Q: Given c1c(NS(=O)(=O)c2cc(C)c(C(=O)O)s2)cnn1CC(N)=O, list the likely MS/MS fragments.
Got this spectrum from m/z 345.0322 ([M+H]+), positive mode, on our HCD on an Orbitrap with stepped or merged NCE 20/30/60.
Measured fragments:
  345.0320 100 [C11H13N4O5S2+]
  111.0661 92 [C4H7N4+]
  94.0396 76 [C4H4N3+]
  300.0109 64 [C10H10N3O4S2+]
  139.0610 52 [C5H7N4O+]
  170.9566 35 [C6H3O2S2+]
  188.9671 28 [C6H5O3S2+]
  85.0392 23
